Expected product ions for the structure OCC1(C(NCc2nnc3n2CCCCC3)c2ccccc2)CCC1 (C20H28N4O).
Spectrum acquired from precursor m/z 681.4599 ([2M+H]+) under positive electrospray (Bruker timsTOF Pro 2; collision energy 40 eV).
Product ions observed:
strong (>30%): 167.130 [C8H15N4+] 341.235 [C20H29N4O+]
medium (5-30%): 138.101 [C7H12N3+]
weak (<5%): 96.080 [C6H10N+]
CCS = 260.0
